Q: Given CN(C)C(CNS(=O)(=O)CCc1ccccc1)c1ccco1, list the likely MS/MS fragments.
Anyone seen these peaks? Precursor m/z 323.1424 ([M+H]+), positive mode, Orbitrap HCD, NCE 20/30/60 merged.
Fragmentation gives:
46.065   16 | 81.033   7 | 105.070   100 | 108.044   6 | 109.052   14 | 214.123   17 | 278.085   46 | 323.142   8
